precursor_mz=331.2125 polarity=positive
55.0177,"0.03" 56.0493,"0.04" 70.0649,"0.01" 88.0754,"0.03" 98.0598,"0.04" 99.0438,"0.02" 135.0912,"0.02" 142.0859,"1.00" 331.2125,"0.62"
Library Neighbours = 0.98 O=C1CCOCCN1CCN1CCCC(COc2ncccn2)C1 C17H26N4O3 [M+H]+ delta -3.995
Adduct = [M+H]+
Formula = C18H26N4O2
Fragments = 142.0859 C7H12NO2+; 98.0598 C5H8NO+; 56.0493 C3H6N+
Smiles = C1CN(CCN2CCC3CN(c4ccccn4)CC32)C(=O)CCO1
Name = 4-{2-[5-(pyridin-2-yl)-octahydropyrrolo[2,3-c]pyrrol-1-yl]ethyl}-1,4-oxazepan-5-one
Instrument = Orbitrap ID-X
Collision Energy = stepped or merged NCE 20/30/60
